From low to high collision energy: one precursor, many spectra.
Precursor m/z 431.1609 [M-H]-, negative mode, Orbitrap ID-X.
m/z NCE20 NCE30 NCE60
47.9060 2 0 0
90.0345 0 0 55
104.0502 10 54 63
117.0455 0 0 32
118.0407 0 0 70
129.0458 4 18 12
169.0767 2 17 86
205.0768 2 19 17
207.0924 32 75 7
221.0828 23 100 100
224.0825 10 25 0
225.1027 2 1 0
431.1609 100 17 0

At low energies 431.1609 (C26H19N6O-) dominates the spectrum; 221.0828 (C13H9N4-) does so at high energies.
Annotated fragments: 221.0828 C13H9N4-, 169.0767 C11H9N2-, 129.0458 C8H5N2-, 117.0455 C7H5N2-
Determine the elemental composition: C26H20N6O
Name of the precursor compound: IWP-O1
Which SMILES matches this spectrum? O=C(Cn1nnc(-c2ccncc2)c1-c1ccccc1)Nc1ccc(-c2ccccc2)cn1
